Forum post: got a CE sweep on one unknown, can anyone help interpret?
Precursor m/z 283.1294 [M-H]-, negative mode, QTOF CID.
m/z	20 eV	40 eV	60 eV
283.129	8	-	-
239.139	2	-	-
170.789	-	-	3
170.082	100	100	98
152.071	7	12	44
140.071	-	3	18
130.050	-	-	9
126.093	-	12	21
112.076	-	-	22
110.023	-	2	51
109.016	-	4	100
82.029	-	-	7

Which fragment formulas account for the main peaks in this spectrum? 170.082 C8H12NO3-, 152.071 C8H10NO2-, 140.071 C7H10NO2-, 126.093 C7H12NO-, 112.076 C6H10NO-, 110.023 C5H4NO2-. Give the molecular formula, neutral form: C13H20N2O5. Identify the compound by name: 4-[5-oxo-1-(propan-2-yl)pyrrolidine-3-carbonyl]morpholine-3-carboxylic acid. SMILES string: CC(C)N1CC(C(=O)N2CCOCC2C(=O)O)CC1=O.
